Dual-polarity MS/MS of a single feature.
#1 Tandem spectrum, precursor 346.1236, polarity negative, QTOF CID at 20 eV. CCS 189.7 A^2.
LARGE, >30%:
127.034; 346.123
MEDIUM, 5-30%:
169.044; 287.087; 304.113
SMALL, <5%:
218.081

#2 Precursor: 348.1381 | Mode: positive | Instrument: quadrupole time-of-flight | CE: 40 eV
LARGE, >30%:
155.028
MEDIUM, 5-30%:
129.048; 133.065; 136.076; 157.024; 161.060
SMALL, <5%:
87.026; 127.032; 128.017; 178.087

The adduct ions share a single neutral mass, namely 347.1309 from 346.1236 as [M-H]-, 347.1308 from 348.1381 as [M+H]+.
Formula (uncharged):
C17H21N3O3S
Peak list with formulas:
from the [M+H]+ precursor, 161.060 C10H9O2+; 155.028 C6H7N2OS+; 136.076 C8H10NO+; 133.065 C9H9O+; 129.048 C5H9N2S+
Any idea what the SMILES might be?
COc1ccc(C(CC(=O)Nc2nc(C)c(C)s2)NC(C)=O)cc1
